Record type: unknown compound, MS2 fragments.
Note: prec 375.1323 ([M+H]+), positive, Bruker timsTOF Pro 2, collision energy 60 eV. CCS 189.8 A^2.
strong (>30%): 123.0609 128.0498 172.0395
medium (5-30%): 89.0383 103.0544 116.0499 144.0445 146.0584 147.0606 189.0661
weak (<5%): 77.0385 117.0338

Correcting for [M+H]+, the parent compound comes out at 375.1323 - 1.0073 = 374.1250 Da.
formula_candidates=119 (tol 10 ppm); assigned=C20H17F3N2O2; error=+2.2 ppm; rdbe=12
Breaking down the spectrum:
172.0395 C10H6NO2+, loss of C10H12F3N
147.0606 C10H8F+, loss of C10H10F2N2O2
144.0445 C9H6NO+, loss of C11H12F3NO
128.0498 C9H6N+, loss of C11H12F3NO2
116.0499 C8H6N+, loss of C12H12F3NO2
103.0544 C8H7+, loss of C12H11F3N2O2
89.0383 C7H5+, loss of C13H13F3N2O2
Note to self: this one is Cc1ccc(C(CC(F)(F)F)NC(=O)c2c[nH]c(=O)c3ccccc23)cc1, C20H17F3N2O2.
